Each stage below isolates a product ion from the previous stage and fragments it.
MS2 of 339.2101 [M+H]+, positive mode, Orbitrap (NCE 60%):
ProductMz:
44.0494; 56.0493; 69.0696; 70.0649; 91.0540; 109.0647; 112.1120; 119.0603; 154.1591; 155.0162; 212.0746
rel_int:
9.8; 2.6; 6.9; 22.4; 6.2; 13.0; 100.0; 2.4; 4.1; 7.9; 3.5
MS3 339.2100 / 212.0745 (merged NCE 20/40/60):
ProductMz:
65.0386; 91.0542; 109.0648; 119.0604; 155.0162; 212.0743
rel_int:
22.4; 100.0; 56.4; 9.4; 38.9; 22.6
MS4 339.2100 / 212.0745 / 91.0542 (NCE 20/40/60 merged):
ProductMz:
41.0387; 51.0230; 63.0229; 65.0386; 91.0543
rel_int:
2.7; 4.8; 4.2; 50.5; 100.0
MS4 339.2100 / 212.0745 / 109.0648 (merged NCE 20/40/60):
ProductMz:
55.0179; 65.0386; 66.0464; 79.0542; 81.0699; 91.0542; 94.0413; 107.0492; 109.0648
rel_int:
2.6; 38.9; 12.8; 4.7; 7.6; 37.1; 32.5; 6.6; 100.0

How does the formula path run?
C18H31N2O2S+, minus C8H17N gives C10H14NO2S+, minus C3H7NO2S gives C7H7+
{"formula": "C18H30N2O2S", "class": "Benzenoids > Benzene and substituted derivatives > Benzenesulfonamides", "smiles": "Cc1cccc(S(=O)(=O)N(C)C(C)CCN2CCC(C)CC2)c1"}
